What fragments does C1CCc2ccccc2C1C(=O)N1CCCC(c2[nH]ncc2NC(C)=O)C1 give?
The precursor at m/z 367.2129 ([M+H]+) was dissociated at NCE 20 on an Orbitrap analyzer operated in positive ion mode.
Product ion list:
s (30-100%)	209.1400	367.2134
m (5-30%)	131.0855	191.1292	208.1209	256.1086	273.1355	325.2031
